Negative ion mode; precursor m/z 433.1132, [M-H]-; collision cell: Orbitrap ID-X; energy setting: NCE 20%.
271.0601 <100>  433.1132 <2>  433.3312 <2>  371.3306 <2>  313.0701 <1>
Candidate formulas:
C14H24F6O6S (+1.6 ppm), C14H19FN6O9 (+1.7 ppm), C21H22O10 (-1.9 ppm), C17H24ClF5N2OS (-3.1 ppm); 141 CHNOPSFCl formulas within 5 ppm
Formula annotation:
C21H22O10
Annotate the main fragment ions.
271.0601 C15H11O5-
Class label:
Flavonoids / Flavonoid glycosides
Identify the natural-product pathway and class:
Shikimates and Phenylpropanoids / Flavonoids
Compound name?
Prunin
Resolved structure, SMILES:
O=C1CC(c2ccc(O)cc2)Oc2cc(OC3OC(CO)C(O)C(O)C3O)cc(O)c21
Organisms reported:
Prunus avium, Prunus davidiana and 16 more
